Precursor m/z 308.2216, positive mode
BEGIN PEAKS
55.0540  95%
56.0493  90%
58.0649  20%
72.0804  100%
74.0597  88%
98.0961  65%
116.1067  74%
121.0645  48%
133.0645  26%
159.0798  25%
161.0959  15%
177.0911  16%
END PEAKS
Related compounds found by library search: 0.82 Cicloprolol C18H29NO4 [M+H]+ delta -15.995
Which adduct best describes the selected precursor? [M+H]+
What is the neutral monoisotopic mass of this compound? 307.2147
Formula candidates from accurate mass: C16H31F2NS (-0.7 ppm), C18H29NO3 (-1.4 ppm), C13H30ClN5O (+1.4 ppm), C12H30N5O2P (+2.0 ppm); 6 CHNOPSFCl formulas within 5 ppm
Neutral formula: C18H29NO3
What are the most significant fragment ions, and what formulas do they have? 133.0645 C9H9O+; 121.0645 C8H9O+; 116.1067 C6H14NO+; 98.0961 C6H12N+; 74.0597 C3H8NO+; 72.0804 C4H10N+; 56.0493 C3H6N+; 55.0540 C4H7+
Proposed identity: Levobetaxolol
Assigned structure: C(Cc1ccc(OCC(O)CNC(C)C)cc1)OCC1CC1
Which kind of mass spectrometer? Orbitrap ID-X
CE: NCE 45
